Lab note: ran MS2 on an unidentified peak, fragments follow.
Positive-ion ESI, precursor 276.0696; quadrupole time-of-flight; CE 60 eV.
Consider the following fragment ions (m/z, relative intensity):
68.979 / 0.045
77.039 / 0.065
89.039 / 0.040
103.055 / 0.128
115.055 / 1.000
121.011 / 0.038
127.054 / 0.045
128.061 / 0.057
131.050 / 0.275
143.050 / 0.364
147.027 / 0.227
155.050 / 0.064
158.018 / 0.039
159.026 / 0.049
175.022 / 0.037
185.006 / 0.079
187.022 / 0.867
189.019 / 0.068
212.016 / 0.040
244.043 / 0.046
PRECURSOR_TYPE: [M+H]+
Suggest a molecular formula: C14H13NO3S
Identity: N-methoxy-N-methyl-4H-thieno[3,2-c]chromene-2-carboxamide
Annotation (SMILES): CN(OC)C(=O)c1cc2c(s1)-c1ccccc1OC2
